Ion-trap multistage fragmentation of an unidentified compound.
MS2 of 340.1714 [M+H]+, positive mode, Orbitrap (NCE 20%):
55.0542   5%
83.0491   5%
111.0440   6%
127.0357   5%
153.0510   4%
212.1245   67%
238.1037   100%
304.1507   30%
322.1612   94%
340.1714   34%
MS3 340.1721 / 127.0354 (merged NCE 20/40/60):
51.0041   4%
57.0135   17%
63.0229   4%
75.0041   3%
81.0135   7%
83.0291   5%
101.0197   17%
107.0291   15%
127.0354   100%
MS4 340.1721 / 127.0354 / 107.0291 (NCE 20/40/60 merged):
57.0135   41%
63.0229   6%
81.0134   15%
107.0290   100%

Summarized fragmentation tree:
C18H24F2NO3+, minus C11H19NO3 gives C7H5F2+, minus FH gives C7H4F+
Formula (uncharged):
C18H23F2NO3
Resolved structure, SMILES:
O=C(C(O)C1(O)CCC1)N1CCC(Cc2cc(F)ccc2F)CC1
